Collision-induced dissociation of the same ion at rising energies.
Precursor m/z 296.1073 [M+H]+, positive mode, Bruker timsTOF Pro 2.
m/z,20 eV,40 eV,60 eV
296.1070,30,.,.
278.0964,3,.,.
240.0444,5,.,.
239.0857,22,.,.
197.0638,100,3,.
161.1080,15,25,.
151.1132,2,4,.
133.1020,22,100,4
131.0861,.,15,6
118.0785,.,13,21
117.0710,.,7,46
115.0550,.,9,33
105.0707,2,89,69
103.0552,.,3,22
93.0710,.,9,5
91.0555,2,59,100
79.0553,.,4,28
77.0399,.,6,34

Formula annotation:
C13H17N3O3S
Which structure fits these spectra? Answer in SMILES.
Cc1nonc1NS(=O)(=O)c1ccc(C(C)(C)C)cc1
What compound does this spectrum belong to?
4-tert-butyl-N-(4-methyl-1,2,5-oxadiazol-3-yl)benzene-1-sulfonamide
